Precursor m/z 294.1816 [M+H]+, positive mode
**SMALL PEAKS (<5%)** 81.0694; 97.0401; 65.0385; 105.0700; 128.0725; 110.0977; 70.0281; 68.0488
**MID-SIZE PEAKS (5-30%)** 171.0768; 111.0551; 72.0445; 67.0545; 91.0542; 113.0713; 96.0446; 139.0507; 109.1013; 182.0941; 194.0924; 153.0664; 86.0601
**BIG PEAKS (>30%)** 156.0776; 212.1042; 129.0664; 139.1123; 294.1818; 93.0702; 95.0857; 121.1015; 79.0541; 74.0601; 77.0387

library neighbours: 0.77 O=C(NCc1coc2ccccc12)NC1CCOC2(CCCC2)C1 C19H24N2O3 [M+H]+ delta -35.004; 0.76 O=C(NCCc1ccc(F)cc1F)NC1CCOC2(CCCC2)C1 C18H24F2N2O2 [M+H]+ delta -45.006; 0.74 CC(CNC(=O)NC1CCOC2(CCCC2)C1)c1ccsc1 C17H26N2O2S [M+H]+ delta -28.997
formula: C15H23N3O3
rdbe: 6
name: 3-(3,5-dimethyl-1,2-oxazol-4-yl)-1-{6-oxaspiro[4.5]decan-9-yl}urea
smiles: Cc1noc(C)c1NC(=O)NC1CCOC2(CCCC2)C1
instrument: Bruker timsTOF Pro 2
collision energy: stepped 20/40/60 eV
ccs: 166.4
